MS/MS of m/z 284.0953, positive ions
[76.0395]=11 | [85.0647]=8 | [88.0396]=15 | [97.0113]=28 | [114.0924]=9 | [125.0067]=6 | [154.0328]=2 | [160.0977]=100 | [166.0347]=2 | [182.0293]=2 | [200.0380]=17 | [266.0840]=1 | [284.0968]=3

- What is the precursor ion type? [M+H]+
- Neutral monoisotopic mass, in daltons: 283.0878
- Empirical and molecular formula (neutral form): C13H17NO4S
- Assign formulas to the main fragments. 200.0380 C8H10NO3S+, 160.0977 C7H14NO3+, 97.0113 C5H5S+, 88.0396 C3H6NO2+, 76.0395 C2H6NO2+
- Substructures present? carboxylic acid, amide, thiophene
- Annotated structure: O=C(O)CN(C(=O)Cc1cccs1)C1CCOCC1
- Record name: 2-[N-(oxan-4-yl)-2-(thiophen-2-yl)acetamido]acetic acid
- Instrument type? Bruker timsTOF Pro 2
- CE: 20 eV
- Collision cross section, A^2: 161.9
